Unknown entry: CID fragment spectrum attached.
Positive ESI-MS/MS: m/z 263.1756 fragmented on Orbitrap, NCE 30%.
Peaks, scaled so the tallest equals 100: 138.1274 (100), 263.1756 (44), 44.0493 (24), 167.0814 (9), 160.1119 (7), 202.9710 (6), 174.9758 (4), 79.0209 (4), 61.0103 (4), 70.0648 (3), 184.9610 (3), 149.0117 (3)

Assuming [M+H-H2O]+, subtracting the adduct gives 263.1756 + 17.0033 = 280.1789 Da for the neutral.
Note: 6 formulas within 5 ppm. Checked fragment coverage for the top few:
C15H24N2O3 +0.7 ppm, 86%
C12H25FN2O4 -3.4 ppm, 76%
C9H25N6O2P +4.4 ppm, 80%
Looks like C15H24N2O3 is the answer: fragments fit, +0.7 ppm, RDBE 5.
Fragment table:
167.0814 C8H11N2O2+, loss of C7H12
138.1274 C9H16N+, loss of C6H7NO2
70.0648 C4H8N+, loss of C11H15NO2
44.0493 C2H6N+, loss of C13H17NO2
Explained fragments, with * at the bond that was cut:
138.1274 *CN1CCC(C(*)(C)C)CC1
This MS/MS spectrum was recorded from CC(C)(O)C1CCN(Cc2noc3c2COCC3)CC1, which has the formula C15H24N2O3.
